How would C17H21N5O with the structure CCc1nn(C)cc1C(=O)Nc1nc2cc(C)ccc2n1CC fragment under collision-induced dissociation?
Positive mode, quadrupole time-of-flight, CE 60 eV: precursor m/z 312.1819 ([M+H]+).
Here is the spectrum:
30-100% at m/z 109.0767	137.0716.
5-30% at m/z 82.0292	82.0658	83.0608	92.0498	94.0530	122.0482.
0-5% at m/z 80.0500	84.0452	96.0449	119.0610.
CCS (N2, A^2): 176.5
